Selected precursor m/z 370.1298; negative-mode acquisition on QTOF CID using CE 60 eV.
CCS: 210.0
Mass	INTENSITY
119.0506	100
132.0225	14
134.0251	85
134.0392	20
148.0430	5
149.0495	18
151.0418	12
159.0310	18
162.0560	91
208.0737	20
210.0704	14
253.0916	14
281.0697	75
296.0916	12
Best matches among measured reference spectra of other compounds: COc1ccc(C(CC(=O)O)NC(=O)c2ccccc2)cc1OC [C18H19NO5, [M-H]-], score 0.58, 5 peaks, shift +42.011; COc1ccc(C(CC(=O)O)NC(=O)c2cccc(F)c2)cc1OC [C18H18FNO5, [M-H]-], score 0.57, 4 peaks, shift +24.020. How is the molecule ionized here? [M-H]-. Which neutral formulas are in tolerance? C11H23FN5O6P (+0.2 ppm), C20H21NO6 (+0.5 ppm), C14H22F4N3O2P (-4.0 ppm), C15H22ClF4N3O (-4.5 ppm), C16H22F5NOS (+7.7 ppm); 81 CHNOPSFCl formulas within 10 ppm. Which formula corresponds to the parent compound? C20H21NO6. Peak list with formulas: 281.0697 C16H11NO4-, 208.0737 C11H12O4-, 162.0560 C9H8NO2-, 149.0495 C8H7NO2-, 134.0392 C8H6O2-, 134.0251 C7H4NO2-, 132.0225 C8H4O2-, 119.0506 C8H7O-. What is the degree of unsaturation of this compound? 11. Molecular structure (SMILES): COc1ccc(C(CC(=O)O)NC(=O)c2ccc3c(c2)CCO3)cc1OC.
